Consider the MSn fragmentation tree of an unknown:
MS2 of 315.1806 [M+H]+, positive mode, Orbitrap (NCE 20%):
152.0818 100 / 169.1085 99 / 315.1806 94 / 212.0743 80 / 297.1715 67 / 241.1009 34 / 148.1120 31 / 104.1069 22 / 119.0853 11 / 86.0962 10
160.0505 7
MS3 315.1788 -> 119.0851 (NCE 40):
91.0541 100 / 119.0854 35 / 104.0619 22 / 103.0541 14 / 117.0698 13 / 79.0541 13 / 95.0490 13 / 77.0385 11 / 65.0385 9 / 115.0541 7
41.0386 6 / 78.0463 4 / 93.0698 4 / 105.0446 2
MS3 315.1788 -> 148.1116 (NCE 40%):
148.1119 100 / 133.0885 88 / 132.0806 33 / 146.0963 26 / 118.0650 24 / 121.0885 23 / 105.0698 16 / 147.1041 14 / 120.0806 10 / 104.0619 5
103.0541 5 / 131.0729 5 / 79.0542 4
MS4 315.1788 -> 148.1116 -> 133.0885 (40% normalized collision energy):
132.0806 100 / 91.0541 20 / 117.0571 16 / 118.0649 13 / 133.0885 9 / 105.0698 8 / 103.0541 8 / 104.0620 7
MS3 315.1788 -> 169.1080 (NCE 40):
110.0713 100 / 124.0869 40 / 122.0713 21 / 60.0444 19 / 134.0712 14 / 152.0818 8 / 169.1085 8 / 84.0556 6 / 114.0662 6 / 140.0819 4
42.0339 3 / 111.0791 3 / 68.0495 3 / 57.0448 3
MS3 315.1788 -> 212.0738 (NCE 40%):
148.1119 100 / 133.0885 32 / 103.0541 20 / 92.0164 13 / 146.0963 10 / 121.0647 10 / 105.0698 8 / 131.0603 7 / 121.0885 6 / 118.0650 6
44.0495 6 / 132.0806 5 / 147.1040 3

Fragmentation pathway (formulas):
C17H23N4O2+ -(C8H12N4O2)-> C9H11+
C17H23N4O2+ -(C7H9N3O2)-> C10H14N+ -(CH3)-> C9H11N+
C17H23N4O2+ -(C10H10O)-> C7H13N4O+
FORMULA: C17H22N4O2
SMILES: [nH]1nc(C2COCC2NC(=O)Cc2ccc(C)c(C)c2)nc1C
